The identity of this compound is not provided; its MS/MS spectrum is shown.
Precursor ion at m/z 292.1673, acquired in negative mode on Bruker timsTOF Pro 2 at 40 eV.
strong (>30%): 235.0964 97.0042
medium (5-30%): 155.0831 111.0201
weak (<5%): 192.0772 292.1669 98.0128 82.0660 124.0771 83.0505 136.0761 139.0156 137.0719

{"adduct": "[M-H]-", "neutral_mass": "293.1739", "precursor_ion": "C15H22N3O3-", "fragments": "235.0964 C11H13N3O3-, 155.0831 C7H11N2O2-, 97.0042 C3HN2O2-", "formula": "C15H23N3O3", "rdbe": "6", "groups": "imide; urea", "smiles": "CCC(C)C1NC(=O)N(CC(C)c2c(C)noc2C)C1=O"}
